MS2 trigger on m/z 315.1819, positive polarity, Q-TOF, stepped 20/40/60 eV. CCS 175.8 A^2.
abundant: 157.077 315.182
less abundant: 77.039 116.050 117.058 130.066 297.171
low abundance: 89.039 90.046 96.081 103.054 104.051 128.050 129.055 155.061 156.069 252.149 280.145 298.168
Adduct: [M+H]+
Neutral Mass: 314.1743
Precursor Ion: C17H23N4O2+
Fragments: 297.171 C17H21N4O+, 157.077 C10H9N2+, 117.058 C8H7N+, 116.050 C8H6N+, 77.039 C6H5+
Neutral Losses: H2O (water) to 297.171
Diagnostic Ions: 77.039 = phenyl
Formula: C17H22N4O2
Rdbe: 9
Groups: amide, alcohol, tertiary amine, benzene ring, piperidine, pyrazole
Name: 2-{3-hydroxy-1-[(1-phenyl-1H-pyrazol-3-yl)methyl]piperidin-3-yl}acetamide
Smiles: NC(=O)CC1(O)CCCN(Cc2ccn(-c3ccccc3)n2)C1
